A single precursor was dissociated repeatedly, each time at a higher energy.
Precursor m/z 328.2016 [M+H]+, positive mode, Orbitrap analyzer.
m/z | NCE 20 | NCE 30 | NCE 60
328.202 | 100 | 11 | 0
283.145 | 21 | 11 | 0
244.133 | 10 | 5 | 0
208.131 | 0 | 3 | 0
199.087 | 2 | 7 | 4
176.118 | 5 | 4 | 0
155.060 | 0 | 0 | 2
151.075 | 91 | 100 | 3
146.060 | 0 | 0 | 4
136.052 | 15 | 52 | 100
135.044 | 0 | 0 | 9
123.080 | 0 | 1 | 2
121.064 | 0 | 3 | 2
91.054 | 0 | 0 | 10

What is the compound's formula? C19H25N3O2. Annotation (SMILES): COc1cccc(CN2CCN(Cc3cccnc3)CC2)c1OC.
